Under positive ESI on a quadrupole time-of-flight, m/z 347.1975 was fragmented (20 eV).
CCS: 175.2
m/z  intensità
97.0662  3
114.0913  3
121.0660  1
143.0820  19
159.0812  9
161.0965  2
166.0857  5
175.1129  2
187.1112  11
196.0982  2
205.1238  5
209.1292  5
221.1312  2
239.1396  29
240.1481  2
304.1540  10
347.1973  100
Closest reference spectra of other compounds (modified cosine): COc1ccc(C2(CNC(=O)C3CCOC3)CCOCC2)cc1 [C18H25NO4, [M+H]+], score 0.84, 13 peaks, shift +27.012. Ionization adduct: [M+H]+. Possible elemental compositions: C12H23F5N6 (-0.6 ppm), C19H26N2O4 (+2.8 ppm), C14H27ClN6O2 (+5.3 ppm); 39 CHNOPSFCl formulas within 10 ppm. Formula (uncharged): C19H26N2O4. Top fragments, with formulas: 304.1540 C17H22NO4+; 239.1396 C12H19N2O3+; 187.1112 C13H15O+; 159.0812 C11H11O+; 143.0820 C6H11N2O2+. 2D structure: N(CC1(c2ccc(OC)cc2)CCOCC1)C(=O)C1CC(=O)N(C)C1.
